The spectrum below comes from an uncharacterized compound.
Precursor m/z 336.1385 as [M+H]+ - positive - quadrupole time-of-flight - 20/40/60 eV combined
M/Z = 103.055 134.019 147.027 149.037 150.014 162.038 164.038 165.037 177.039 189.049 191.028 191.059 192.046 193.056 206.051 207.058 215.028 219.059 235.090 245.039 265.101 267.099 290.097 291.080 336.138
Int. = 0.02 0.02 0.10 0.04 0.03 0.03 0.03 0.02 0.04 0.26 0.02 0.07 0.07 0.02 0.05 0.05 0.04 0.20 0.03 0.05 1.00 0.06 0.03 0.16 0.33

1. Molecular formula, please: C16H21N3O3S
2. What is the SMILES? c1cc(-c2csc(NC(=O)NCC)n2)cc(COCC)c1OC
